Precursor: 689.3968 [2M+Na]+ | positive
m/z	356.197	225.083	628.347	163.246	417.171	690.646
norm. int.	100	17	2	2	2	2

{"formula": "C18H27N3O3", "precursor_ion": "C36H54N6NaO6+", "instrument": "Bruker timsTOF Pro 2", "collision_energy": "stepped 20/40/60 eV", "ccs": "254.2"}
